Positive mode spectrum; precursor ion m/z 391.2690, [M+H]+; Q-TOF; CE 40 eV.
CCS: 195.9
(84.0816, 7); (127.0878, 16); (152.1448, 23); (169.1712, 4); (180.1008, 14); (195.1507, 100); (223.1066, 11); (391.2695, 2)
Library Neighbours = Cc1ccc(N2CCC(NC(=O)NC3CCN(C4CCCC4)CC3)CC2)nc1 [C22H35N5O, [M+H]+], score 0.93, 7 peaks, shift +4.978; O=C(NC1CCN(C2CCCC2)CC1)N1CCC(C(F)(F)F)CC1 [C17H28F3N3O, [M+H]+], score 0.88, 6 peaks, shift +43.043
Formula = C19H33F3N4O
Smiles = O=C(NCC1CCN(CC(F)(F)F)CC1)NC1CCN(C2CCCC2)CC1
